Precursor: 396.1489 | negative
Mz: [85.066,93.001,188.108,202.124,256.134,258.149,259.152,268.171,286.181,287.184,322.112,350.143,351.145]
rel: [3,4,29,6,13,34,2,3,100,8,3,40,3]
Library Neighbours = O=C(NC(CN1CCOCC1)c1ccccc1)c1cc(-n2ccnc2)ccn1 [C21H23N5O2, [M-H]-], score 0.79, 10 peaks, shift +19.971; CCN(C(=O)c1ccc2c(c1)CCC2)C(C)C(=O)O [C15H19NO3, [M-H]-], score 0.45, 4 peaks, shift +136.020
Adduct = [M+HCOO]-
Formula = C18H25NO4S
Rdbe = 7
Smiles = CC1(C(=O)NCC2(O)CCS(=O)(=O)CC2)CCc2ccccc2C1
Name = N-[(4-hydroxy-1,1-dioxo-1lambda6-thian-4-yl)methyl]-2-methyl-1,2,3,4-tetrahydronaphthalene-2-carboxamide
Instrument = Bruker timsTOF Pro 2
Collision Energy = 40 eV
Ccs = 190.0
